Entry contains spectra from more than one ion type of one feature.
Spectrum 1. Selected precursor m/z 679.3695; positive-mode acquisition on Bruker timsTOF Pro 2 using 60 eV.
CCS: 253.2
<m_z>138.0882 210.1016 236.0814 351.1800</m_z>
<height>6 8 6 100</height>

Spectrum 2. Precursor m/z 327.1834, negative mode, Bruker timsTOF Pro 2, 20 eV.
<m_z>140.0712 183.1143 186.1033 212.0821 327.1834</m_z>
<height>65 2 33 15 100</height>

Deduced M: 328.1901 from 679.3695 as [2M+Na]+, 328.1907 from 327.1834 as [M-H]-.
Formula: C18H24N4O2
Fragments: from the [2M+Na]+ precursor, 351.1800 C18H24N4NaO2+, 236.0814 C14H10N3O+, 138.0882 C6H13NNaO+
Smiles: CC(NC(=O)NC1CCCCC1O)c1ccccc1-n1cccn1
